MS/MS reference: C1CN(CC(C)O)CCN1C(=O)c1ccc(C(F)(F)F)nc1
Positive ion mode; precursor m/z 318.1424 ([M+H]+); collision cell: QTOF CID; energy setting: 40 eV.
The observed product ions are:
84.081 26 C5H10N+
146.022 368 C6H3F3N+
174.017 999 C7H3F3NO+
199.049 20
217.060 154 C9H8F3N2O+
243.075 599 C11H10F3N2O+
257.091 276 C12H12F3N2O+
275.101 38 C12H14F3N2O2+
300.133 48 C14H17F3N3O+
CCS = 177.8
